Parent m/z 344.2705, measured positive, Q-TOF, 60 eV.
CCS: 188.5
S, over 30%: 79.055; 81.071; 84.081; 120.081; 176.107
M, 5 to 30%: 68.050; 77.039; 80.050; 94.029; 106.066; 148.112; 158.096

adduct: [M+H]+
neutral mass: 343.2624
formula: C21H33N3O
precursor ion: C21H34N3O+
fragments: 176.107 C11H14NO+, 148.112 C10H14N+, 120.081 C8H10N+, 84.081 C5H10N+, 81.071 C6H9+, 80.050 C5H6N+, 79.055 C6H7+, 68.050 C4H6N+
smiles: O=C(C1CCC(n2cccc2)CC1)N1CCC(NC2CCCC2)CC1
